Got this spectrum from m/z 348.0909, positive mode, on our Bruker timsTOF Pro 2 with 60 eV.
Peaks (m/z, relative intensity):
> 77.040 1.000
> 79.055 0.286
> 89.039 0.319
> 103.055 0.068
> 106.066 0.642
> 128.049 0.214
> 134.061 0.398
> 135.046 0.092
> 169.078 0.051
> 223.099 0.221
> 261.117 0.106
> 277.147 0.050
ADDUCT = [M+H]+
DIAGNOSTIC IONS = 77.040 = phenyl
FORMULA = C17H17NO5S
GROUPS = carboxylic acid; sulfonamide; benzene ring
SMILES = c1(S(=O)(=O)NCc2cccc(C(=O)O)c2)ccc2c(c1)CCCO2
